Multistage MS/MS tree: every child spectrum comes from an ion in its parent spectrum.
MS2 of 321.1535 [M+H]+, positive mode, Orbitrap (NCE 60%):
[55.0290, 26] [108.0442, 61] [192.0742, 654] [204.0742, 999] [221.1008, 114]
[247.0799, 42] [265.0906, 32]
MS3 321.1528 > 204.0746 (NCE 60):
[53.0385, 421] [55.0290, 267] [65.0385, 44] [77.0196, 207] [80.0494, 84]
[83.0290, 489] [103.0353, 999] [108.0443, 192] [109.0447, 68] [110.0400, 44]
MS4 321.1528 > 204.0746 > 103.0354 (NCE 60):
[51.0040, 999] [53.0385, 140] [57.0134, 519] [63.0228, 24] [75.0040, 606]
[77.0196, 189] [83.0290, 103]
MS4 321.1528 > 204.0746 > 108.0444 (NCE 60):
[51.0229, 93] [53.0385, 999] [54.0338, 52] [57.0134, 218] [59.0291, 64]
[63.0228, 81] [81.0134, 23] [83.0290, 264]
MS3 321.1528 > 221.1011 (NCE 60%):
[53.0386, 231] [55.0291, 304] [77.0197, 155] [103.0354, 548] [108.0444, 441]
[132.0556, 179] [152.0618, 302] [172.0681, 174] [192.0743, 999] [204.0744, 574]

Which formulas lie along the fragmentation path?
C13H20F3N4O2+ -(C5H11NO2)-> C8H9F3N3+ -(C3H4FN3)-> C5H5F2+
C13H20F3N4O2+ -(C5H8O2)-> C8H12F3N4+
FORMULA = C13H19F3N4O2
SMILES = CC(C)(C)OC(=O)NCc1nnc2n1CC(C(F)(F)F)CC2
